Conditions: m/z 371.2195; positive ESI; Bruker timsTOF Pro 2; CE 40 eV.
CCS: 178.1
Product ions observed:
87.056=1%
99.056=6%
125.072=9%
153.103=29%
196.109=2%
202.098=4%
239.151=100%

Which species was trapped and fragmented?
[M+H]+
Uncharged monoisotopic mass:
370.2117
Give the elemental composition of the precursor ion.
C19H27N6O2+
Fragment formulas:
239.151 C11H19N4O2+, 153.103 C8H13N2O+, 125.072 C6H9N2O+
Give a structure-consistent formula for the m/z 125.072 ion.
C6H9N2O+
Which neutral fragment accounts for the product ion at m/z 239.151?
C8H8N2
Suggest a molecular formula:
C19H26N6O2
Anyone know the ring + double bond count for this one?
10
Which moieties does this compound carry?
urea; benzene ring; piperidine; imidazole
Which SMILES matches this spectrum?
C1CN(C(=O)NCCn2c(C)nc3ccccc32)CCC1N1CCNC1=O
